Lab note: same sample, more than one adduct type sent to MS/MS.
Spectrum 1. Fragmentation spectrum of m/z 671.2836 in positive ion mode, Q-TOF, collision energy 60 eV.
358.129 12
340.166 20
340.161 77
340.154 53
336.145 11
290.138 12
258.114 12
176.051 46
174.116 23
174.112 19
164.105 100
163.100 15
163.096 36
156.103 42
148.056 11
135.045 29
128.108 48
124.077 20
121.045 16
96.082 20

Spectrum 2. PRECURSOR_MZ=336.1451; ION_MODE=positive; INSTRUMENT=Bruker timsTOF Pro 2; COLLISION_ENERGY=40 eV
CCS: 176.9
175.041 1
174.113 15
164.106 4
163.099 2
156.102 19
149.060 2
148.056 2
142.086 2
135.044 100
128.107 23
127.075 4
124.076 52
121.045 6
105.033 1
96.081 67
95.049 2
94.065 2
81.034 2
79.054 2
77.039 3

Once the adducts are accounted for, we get 335.1382 from 671.2836 as [2M+H]+; 335.1378 from 336.1451 as [M+H]+.
Elemental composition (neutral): C17H21NO6. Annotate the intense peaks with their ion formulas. from the [M+H]+ precursor, 156.102 C8H14NO2+, 135.044 C8H7O2+, 128.107 C7H14NO+, 124.076 C7H10NO+, 96.081 C6H10N+. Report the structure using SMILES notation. COCC1(C(=O)O)CCCN(C(=O)Cc2ccc3c(c2)OCO3)C1.
